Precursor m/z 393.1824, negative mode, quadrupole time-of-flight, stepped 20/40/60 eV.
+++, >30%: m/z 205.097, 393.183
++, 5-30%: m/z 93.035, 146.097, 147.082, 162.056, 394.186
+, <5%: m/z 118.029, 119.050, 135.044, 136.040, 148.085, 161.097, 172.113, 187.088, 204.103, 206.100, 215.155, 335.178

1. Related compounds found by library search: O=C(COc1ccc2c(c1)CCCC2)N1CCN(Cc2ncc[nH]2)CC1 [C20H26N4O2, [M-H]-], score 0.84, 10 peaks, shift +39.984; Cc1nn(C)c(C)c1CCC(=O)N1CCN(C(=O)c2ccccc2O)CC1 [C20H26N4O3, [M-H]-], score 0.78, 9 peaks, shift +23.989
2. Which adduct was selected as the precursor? [M-H]-
3. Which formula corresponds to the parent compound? C23H26N2O4
4. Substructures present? amide; phenol; benzene ring; piperazine
5. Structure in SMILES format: O=C(COc1ccc2c(c1)CCCC2)N1CCN(C(=O)c2ccccc2O)CC1
6. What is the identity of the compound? 1-[4-(2-hydroxybenzoyl)piperazin-1-yl]-2-(5,6,7,8-tetrahydronaphthalen-2-yloxy)ethan-1-one
